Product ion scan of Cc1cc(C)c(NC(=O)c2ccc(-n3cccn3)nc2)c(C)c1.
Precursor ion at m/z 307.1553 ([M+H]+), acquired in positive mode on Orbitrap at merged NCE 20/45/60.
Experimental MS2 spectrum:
**+++ [30-100%]** 307.1555,172.0503
**++ [5-30%]** 144.0554,117.0570,119.0852,117.0446,135.0551
**+ [0-5%]** 91.0539
